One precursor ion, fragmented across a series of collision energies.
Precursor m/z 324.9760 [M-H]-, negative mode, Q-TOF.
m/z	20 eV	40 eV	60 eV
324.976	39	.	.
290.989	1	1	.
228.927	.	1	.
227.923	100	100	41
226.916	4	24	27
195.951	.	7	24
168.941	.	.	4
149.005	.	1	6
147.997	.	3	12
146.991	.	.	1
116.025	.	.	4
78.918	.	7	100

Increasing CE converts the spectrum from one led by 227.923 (C6H3BrN3S-) to one led by 78.918 (Br-).
fragments	227.923 C6H3BrN3S-; 195.951 C6H3BrN3-; 147.997 C6H2N3S-; 78.918 Br-
formula	C11H11BrN4OS
name	3-({6-bromo-3H-imidazo[4,5-b]pyridin-2-yl}sulfanyl)-1-methylpyrrolidin-2-one
smiles	C1(Sc2nc3cc(Br)cnc3[nH]2)CCN(C)C1=O
